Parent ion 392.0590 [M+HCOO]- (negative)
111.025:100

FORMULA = C15H14ClN5OS
PRECURSOR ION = C16H15ClN5O3S-
RDBE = 11
NAME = 1-{6-CHLORO-[1,2,4]TRIAZOLO[4,3-A]PYRIDIN-3-YL}-4-(THIOPHENE-3-CARBONYL)PIPERAZINE
SMILES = O=C(c1ccsc1)N1CCN(c2nnc3ccc(Cl)cn23)CC1
INSTRUMENT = Orbitrap ID-X
COLLISION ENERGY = 60% (normalized)
